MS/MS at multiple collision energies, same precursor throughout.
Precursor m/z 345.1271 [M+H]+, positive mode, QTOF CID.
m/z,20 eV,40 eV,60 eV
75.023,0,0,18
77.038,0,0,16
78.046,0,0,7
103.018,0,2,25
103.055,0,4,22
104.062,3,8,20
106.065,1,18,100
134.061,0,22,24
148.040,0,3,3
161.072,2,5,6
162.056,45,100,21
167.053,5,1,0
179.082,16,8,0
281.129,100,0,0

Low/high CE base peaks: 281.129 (C17H17N2O2+) / 106.065 (C7H8N+).
Major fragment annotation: 281.129 C17H17N2O2+, 179.082 C9H11N2O2+, 162.056 C9H8NO2+, 134.061 C8H8NO+, 106.065 C7H8N+, 104.062 C8H8+, 103.055 C8H7+, 103.018 C7H3O+. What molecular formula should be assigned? C18H20N2O3S. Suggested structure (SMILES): CNC(=O)c1cccc(C(=O)NC(CS(C)=O)c2ccccc2)c1.
